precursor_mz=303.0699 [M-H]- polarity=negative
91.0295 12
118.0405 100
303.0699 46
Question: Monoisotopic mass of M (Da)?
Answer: 304.0772
Question: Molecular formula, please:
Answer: C14H10F2N4O2
Question: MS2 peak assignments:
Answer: 118.0405 C6H4N3-
Question: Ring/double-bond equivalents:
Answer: 11
Question: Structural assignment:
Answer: O=C(Nc1cccc(OC(F)F)c1)c1ccc2nccn2n1
Question: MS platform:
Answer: Orbitrap ID-X
Question: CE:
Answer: NCE 20/30/60 merged
